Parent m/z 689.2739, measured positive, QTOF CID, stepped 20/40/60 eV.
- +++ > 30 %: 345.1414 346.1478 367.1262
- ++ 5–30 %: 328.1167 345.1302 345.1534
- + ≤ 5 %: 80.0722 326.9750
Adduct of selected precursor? [2M+H]+. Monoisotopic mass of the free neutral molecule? 344.1348. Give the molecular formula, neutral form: C16H19F3N2O3.
